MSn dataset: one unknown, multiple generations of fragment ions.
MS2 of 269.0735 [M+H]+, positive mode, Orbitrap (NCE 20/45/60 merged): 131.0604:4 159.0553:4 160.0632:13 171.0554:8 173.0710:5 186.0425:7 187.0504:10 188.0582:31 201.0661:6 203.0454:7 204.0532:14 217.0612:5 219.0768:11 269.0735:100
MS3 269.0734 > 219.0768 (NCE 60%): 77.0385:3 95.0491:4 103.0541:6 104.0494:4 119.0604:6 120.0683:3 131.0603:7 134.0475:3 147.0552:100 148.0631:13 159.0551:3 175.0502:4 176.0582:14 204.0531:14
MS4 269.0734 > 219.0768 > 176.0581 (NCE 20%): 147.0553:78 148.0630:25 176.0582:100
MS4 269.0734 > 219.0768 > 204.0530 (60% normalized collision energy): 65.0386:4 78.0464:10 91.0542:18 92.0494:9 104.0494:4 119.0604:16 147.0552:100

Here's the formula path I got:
C12H11F2N2O3+ -(CF2)-> C11H11N2O3+ -(C2H3O)-> C9H8N2O2+
C12H11F2N2O3+ -(CF2)-> C11H11N2O3+ -(CH3)-> C10H8N2O3+
Q: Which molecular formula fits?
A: C12H10F2N2O3
Q: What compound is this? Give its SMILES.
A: COc1cc(-c2ccc(=O)[nH]n2)ccc1OC(F)F
Q: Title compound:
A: zardaverine
